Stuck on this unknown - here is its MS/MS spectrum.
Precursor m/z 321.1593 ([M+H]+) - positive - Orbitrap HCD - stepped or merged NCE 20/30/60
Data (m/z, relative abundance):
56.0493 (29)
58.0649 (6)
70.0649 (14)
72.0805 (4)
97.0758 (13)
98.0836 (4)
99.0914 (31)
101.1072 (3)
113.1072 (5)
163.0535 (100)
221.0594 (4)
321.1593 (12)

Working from [M+H]+: M = 321.1593 - 1.0073 = 320.1520 Da.
Considering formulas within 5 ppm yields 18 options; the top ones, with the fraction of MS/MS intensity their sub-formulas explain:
C10H18F2N8O2 -0.2 ppm, 100%
C12H24N4O4S +0.6 ppm, 100%
C12H21F5N2O2 -0.9 ppm, 94%
C15H21ClN6 +1.3 ppm, 53%
C20H20N2O2 -1.4 ppm, 100%
Fragment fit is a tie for C12H24N4O4S and C20H20N2O2. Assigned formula C12H24N4O4S (+0.6 ppm, RDBE 3).
Proposed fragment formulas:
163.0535 C5H11N2O2S+, loss of C7H14N2O2
99.0914 C5H11N2+, loss of C7H14N2O4S
97.0758 C5H9N2+, loss of C7H16N2O4S
70.0649 C4H8N+, loss of C8H17N3O4S
56.0493 C3H6N+, loss of C9H19N3O4S
Formula C12H24N4O4S - structure CC(C(=O)O)N1CCN(S(=O)(=O)N2CCN(C)CC2)CC1.
